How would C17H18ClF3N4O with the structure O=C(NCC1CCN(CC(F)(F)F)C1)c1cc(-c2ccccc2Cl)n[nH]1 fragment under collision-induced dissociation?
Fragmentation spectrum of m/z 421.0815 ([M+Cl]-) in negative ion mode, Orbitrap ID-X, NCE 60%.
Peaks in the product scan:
65.0139 100 C3HN2-
135.9954 13
141.0454 29 C9H5N2-
177.0218 63
